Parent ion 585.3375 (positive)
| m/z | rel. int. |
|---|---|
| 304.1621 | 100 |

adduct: [2M+Na]+
formula: C14H23N3O3
instrument: Bruker timsTOF Pro 2
collision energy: 20 eV
ccs: 254.6
